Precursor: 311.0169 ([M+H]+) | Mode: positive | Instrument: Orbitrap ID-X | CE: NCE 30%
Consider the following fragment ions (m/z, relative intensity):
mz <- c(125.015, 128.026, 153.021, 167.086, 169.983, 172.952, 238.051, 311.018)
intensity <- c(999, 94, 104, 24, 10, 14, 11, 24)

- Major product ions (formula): 128.026 C6H7ClN+, 125.015 C7H6Cl+
- Interpret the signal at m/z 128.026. C6H7ClN+
- Indicative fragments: 125.015 = chlorobenzyl
- What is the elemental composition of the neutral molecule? C14H12Cl2N2S
- Structural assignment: c1c(Cl)cccc1CNC(=S)Nc1ccc(Cl)cc1
